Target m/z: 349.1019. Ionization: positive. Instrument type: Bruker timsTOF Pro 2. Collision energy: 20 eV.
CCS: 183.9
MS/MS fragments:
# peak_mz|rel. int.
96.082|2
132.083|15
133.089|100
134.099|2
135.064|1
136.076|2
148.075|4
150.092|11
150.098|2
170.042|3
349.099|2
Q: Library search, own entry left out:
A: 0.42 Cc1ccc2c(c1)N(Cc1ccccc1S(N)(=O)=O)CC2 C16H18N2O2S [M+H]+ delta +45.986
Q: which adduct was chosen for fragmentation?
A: [M+H]+
Q: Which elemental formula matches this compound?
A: C17H17FN2O3S
Q: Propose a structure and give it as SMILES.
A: CC(=O)Nc1cc(S(=O)(=O)Nc2ccc3c(c2)CCC3)ccc1F
